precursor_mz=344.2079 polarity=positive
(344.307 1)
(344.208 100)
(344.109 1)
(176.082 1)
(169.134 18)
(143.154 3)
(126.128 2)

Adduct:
[M+H]+
Candidate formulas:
C18H25N5O2 (-0.6 ppm), C13H28F3N5S (-3.3 ppm), C15H31F2NO3S (+3.9 ppm); 14 CHNOPSFCl formulas within 5 ppm
What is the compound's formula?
C18H25N5O2
What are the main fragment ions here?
169.134 C9H17N2O+, 143.154 C8H19N2+
Structure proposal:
Cc1nc(-c2cccc(NC(=O)NCCC3CCN(C)CC3)c2)no1
Instrument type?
Orbitrap ID-X
Collision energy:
NCE 15
